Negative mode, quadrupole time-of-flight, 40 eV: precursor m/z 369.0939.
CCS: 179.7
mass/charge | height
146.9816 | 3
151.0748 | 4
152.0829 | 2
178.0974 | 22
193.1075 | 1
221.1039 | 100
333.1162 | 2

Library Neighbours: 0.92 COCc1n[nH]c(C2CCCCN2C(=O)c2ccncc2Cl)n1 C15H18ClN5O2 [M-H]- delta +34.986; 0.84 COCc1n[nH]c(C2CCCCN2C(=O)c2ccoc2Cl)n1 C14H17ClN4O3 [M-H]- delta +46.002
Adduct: [M-H]-
Formula: C16H17ClF2N4O2
Fragments: 221.1039 C10H13N4O2-, 178.0974 C9H12N3O-, 146.9816 C6H2ClF2-
Rdbe: 9
Smiles: COCc1n[nH]c(C2CCCCN2C(=O)c2cc(F)c(F)cc2Cl)n1
